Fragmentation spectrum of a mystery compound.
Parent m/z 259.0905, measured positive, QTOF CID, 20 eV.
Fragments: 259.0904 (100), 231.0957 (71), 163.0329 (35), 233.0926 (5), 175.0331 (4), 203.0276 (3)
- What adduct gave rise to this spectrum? [M+H-NH3]+
- What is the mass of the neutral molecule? 275.1092
- Precursor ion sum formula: C14H15N2OS+
- Interpreted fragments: 231.0957 C13H15N2S+; 175.0331 C9H7N2S+; 163.0329 C8H7N2S+
- m/z 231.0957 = C13H15N2S+
- Which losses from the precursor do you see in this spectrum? CO (carbon monoxide) to 231.0957
- Which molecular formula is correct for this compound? C14H17N3OS
- RDBE: 8
- Predicted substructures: amide; thioether; benzene ring
- Which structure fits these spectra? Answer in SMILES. CCCCC(Sc1nncc2ccccc12)C(N)=O
